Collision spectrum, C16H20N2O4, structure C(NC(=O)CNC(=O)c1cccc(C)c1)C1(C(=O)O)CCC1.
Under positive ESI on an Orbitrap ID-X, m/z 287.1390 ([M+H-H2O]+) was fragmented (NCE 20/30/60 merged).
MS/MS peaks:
tall [over 30%]: 119.0487. medium [5 to 30%]: 84.0804 91.0538 109.0643 148.0754 175.0865 176.0705 209.1086 259.1443 287.1394. short [up to 5%]: 67.0539.
